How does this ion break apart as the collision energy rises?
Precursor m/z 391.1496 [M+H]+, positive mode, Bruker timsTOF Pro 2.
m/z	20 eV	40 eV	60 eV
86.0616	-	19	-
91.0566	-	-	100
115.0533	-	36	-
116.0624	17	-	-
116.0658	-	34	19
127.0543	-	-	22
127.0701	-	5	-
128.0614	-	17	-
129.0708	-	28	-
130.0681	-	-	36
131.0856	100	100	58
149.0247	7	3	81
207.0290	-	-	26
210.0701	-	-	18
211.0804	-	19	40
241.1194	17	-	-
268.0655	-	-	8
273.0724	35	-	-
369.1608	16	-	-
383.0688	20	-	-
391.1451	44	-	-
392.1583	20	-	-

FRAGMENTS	210.0701 C14H9FN+; 131.0856 C10H11+; 128.0614 C10H8+; 127.0543 C10H7+; 116.0624 C9H8+; 115.0533 C9H7+; 86.0616 C4H8NO+
FORMULA	C20H23FN2O3S
SMILES	O=S(=O)(c1cc(NCc2ccccc2C2CC2)ccc1F)N1CCOCC1
NAME	N-[(2-cyclopropylphenyl)methyl]-4-fluoro-3-(morpholine-4-sulfonyl)aniline
